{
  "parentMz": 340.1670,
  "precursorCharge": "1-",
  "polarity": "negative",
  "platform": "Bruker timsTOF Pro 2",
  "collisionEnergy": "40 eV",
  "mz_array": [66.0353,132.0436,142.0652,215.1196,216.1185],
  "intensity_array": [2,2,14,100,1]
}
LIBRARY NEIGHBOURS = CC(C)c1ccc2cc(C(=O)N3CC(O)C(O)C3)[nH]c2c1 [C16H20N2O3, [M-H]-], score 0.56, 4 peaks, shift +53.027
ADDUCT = [M+HCOO]-
FORMULA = C18H21N3O
SMILES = c1ccc2c(CC3COCCN3Cc3cc[nH]c3)c[nH]c2c1
